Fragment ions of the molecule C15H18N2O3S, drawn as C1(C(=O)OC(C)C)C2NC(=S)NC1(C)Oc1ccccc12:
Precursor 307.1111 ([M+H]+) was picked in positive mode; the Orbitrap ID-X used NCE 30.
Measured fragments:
	145.0646 = 22 "C10H9O+"
	171.0222 = 6 "C6H7N2O2S+"
	188.0706 = 8 "C11H10NO2+"
	189.0546 = 100 "C11H9O3+"
	231.1016 = 35 "C14H15O3+"
	265.0641 = 17 "C12H13N2O3S+"
	279.1042 = 18
	307.1112 = 10 "C15H19N2O3S+"
